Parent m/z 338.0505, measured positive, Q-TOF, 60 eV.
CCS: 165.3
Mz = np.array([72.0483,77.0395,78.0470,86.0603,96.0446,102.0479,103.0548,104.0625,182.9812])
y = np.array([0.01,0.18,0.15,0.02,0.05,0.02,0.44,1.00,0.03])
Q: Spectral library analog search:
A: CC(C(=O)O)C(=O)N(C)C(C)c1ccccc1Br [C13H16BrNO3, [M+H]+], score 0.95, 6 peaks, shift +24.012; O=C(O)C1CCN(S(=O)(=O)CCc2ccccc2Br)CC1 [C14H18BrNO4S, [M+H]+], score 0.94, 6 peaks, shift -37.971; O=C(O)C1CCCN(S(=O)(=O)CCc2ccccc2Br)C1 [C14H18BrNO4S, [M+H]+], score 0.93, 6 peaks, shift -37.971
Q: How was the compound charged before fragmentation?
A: [M+H]+
Q: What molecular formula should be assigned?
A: C14H16BrN3O2
Q: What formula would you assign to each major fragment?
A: 104.0625 C8H8+; 103.0548 C8H7+; 96.0446 C5H6NO+; 78.0470 C6H6+; 77.0395 C6H5+
Q: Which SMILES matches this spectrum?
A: Cc1noc(C)c1NC(=O)NC(C)c1ccccc1Br
Q: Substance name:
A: 1-[1-(2-bromophenyl)ethyl]-3-(3,5-dimethyl-1,2-oxazol-4-yl)urea
